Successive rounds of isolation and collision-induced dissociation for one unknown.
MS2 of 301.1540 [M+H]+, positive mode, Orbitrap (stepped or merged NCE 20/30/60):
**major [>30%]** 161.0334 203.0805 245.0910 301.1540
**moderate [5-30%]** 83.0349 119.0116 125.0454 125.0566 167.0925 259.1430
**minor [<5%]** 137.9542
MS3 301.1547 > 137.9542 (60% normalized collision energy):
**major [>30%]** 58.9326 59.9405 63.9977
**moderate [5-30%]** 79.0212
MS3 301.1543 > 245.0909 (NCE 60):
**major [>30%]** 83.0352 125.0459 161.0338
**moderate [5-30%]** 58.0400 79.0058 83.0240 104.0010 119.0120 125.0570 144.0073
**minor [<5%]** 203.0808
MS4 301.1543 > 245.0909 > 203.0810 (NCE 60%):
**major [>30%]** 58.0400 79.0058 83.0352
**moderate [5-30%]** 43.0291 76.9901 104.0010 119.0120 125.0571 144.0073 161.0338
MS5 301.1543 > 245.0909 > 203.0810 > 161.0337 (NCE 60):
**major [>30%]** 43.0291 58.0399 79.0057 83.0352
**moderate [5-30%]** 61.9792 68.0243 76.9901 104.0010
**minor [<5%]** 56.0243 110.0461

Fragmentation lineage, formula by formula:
C12H22ClN6O+ -(C4H8)-> C8H14ClN6O+ -(C2H2O)-> C6H12ClN6+ -(C3H6)-> C3H6ClN6+
Q: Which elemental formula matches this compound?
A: C12H21ClN6O
Q: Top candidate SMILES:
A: N(CCCC)(NC(C)=O)c1nc(Cl)nc(NC(C)C)n1
